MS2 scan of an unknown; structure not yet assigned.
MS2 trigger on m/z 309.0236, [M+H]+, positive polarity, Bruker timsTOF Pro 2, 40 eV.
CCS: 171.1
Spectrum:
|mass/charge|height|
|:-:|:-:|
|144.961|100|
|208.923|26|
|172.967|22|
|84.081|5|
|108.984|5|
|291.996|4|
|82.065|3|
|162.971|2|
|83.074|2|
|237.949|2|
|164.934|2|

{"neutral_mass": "308.0153", "formula": "C11H14Cl2N2O2S", "rdbe": "5", "groups": "primary amine, sulfonamide, benzene ring, pyrrolidine, aryl chloride", "smiles": "NCC1CCCN1S(=O)(=O)c1cc(Cl)cc(Cl)c1"}
